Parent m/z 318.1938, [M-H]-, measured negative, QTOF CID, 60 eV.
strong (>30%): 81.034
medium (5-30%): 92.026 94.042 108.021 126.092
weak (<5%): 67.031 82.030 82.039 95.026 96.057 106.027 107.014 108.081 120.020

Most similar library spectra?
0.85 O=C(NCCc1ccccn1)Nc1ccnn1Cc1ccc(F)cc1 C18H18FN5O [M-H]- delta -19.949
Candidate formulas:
C16H25N5O2 (+0.8 ppm), C13H26FN5O3 (-2.8 ppm), C16H30FNO2S (+9.2 ppm); 11 CHNOPSFCl formulas within 10 ppm
What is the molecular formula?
C16H25N5O2
Annotate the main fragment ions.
126.092 C7H12NO-; 108.021 C4H2N3O-; 94.042 C4H4N3-; 92.026 C4H2N3-; 81.034 C5H5O-; 67.031 C3H3N2-
Report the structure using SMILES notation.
CC(C)=CCNC(=O)Nc1cnn(CC(=O)NC2CCCC2)c1
